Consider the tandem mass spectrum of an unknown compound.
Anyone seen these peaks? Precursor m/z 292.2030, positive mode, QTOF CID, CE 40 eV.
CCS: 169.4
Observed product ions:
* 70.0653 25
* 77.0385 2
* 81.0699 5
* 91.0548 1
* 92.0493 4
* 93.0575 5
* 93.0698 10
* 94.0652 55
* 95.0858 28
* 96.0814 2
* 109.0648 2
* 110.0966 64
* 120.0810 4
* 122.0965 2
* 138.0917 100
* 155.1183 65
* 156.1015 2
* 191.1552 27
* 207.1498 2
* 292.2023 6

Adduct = [M+H]+
Formula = C16H25N3O2
Groups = amide, secondary amine, piperidine, pyrrolidine
Smiles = C1(C(=O)NC2CC2)CCCN1C(=O)C1CC2CCC1NC2
Name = 1-{2-azabicyclo[2.2.2]octane-6-carbonyl}-N-cyclopropylpyrrolidine-2-carboxamide
